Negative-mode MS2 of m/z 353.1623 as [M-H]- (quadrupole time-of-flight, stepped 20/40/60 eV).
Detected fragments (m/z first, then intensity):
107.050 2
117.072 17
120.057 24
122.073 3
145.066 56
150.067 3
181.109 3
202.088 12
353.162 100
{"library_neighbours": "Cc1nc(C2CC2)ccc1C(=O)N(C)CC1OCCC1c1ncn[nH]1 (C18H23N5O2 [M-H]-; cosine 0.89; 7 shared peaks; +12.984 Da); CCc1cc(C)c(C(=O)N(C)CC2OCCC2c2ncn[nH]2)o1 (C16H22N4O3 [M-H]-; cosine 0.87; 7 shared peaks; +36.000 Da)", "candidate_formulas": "C19H22N4O3 (+1.1 ppm), C14H31ClN4S2 (+4.8 ppm), C16H26N4O3S (-8.4 ppm), C14H20F2N8O (-9.1 ppm); 54 CHNOPSFCl formulas within 10 ppm", "formula": "C19H22N4O3", "smiles": "CCc1c(C(=O)N(C)CC2OCCC2c2ncn[nH]2)oc2ccccc12"}
